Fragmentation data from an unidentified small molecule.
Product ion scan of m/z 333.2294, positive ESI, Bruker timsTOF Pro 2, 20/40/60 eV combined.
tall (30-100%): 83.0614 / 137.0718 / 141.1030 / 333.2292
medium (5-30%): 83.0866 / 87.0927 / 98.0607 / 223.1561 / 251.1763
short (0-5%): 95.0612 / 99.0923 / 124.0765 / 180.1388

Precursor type [M+H]+; M(neutral) = 333.2294 - 1.0073 = 332.2221 Da.
Mass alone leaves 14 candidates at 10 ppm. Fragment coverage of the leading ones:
C15H29FN4O3 -0.7 ppm, 50%
C16H33N2O3P -2.3 ppm, 50%
C18H28N4O2 +2.7 ppm, 100%
C13H29ClN8 +5.3 ppm, 75%
C11H25FN10O +7.3 ppm, 100%
Result: C18H28N4O2 (+2.7 ppm, RDBE 7). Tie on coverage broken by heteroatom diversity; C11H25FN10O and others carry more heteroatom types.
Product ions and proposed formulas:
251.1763 C14H23N2O2+, loss of C4H6N2
223.1561 C11H19N4O+, loss of C7H10O
141.1030 C7H13N2O+, loss of C11H16N2O
137.0718 C7H9N2O+, loss of C11H20N2O
98.0607 C5H8NO+, loss of C13H21N3O
87.0927 C4H11N2+, loss of C14H18N2O2
83.0866 C6H11+, loss of C12H18N4O2
83.0614 C4H7N2+, loss of C14H22N2O2
All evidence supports C18H28N4O2 with the connectivity Cc1cnn(CCC(=O)N2CCN(C(=O)C3CCCCC3)CC2)c1.
